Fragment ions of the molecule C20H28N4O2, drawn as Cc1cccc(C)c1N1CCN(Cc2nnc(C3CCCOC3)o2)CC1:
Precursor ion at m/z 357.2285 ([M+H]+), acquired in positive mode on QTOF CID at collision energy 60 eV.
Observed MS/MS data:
M/Z | Abund | annotation
91.0544 | 8 | C7H7+
105.0710 | 36 | C8H9+
117.0578 | 43 | C8H7N+
118.0654 | 5 | C8H8N+
130.0657 | 10 | C9H8N+
131.0731 | 17 | C9H9N+
132.0815 | 100 | C9H10N+
144.0814 | 49 | C10H10N+
145.0893 | 79 | C10H11N+
146.0970 | 11 | C10H12N+
160.1128 | 99 | C11H14N+
173.1079 | 14 | C11H13N2+
187.1225 | 8 | C12H15N2+
188.1314 | 67 | C12H16N2+
202.1461 | 6 | C13H18N2+
